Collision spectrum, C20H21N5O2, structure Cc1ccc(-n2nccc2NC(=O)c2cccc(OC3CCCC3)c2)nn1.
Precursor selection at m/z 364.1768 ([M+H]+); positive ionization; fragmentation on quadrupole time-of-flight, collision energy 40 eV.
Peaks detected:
93.0340:20[C6H5O+] 121.0290:100[C7H5O2+] 186.0671:2[C10H8N3O+] 189.0917:19[C12H13O2+]
Ion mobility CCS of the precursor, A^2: 194.8
